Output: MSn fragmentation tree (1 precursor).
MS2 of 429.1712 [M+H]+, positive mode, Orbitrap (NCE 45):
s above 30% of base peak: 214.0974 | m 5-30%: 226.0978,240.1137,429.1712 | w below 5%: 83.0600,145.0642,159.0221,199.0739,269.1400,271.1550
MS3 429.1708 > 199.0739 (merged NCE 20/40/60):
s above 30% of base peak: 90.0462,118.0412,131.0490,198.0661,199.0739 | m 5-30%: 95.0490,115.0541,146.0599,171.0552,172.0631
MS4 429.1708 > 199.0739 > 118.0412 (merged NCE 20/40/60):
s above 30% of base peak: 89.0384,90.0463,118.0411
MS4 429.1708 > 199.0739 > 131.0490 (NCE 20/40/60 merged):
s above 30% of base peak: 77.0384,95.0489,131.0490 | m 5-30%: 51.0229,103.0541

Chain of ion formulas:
C20H25N6O3S+ -(C9H16N3O2S)-> C11H9N3O+
1. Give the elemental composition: C20H24N6O3S
2. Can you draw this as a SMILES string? COc1ccccc1-c1ccc(N2CC(N(C)S(=O)(=O)c3c(C)n[nH]c3C)C2)nn1
